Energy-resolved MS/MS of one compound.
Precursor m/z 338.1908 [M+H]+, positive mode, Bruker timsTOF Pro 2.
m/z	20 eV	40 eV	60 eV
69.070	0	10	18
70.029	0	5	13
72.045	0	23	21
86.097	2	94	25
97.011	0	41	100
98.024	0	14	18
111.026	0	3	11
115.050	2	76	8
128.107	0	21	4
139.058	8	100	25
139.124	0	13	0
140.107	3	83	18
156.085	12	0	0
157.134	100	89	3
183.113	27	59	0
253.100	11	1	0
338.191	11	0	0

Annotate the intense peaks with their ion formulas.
253.100 C12H17N2O2S+, 183.113 C9H15N2O2+, 157.134 C8H17N2O+, 156.085 C8H14NS+, 140.107 C8H14NO+, 139.124 C8H15N2+, 139.058 C8H11S+, 128.107 C7H14NO+
Determine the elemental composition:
C17H27N3O2S
Which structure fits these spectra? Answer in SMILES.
c1csc(C(C)(C)CNC(=O)NCCC(=O)NC2CCCC2)c1
